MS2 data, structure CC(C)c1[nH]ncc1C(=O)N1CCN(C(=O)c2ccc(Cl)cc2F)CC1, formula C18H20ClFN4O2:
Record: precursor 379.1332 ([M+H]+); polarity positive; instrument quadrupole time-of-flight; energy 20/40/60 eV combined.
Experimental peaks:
over 30%: 137.0717
5 to 30%: 156.9857
up to 5%: 109.0404 109.0764 119.0616 122.0478 128.9906
